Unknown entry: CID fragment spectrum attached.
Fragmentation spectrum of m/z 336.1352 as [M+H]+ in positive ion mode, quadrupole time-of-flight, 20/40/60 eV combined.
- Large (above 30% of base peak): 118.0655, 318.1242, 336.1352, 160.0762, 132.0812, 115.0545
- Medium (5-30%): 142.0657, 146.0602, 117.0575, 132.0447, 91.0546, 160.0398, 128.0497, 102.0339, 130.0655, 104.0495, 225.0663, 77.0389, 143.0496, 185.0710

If [M+H]+ is correct, the neutral compound is 336.1352 - 1.0073 = 335.1279 Da.
Only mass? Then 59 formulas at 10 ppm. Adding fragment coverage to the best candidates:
C12H17N9OS +0.7 ppm, 100%
C19H17N3O3 +2.8 ppm, 100%
C14H18ClN7O +5.3 ppm, 100%
C13H18N7O2P +5.9 ppm, 100%
Parsimony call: C19H17N3O3 (+2.8 ppm, RDBE 13) beats C12H17N9OS, which covers the fragments equally but needs more heteroatom kinds.
Sub-formulas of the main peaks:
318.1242 C19H16N3O2+, loss of water (H2O)
160.0762 C10H10NO+, loss of C9H8N2O2
146.0602 C9H8NO+, loss of C10H10N2O2
142.0657 C10H8N+, loss of C9H10N2O3
132.0812 C9H10N+, loss of C10H8N2O3
118.0655 C8H8N+, loss of C11H10N2O3
115.0545 C9H7+, loss of C10H11N3O3
The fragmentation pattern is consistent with N#Cc1ccccc1OCC(=O)NCC1CC(=O)Nc2ccccc21, formula C19H17N3O3.
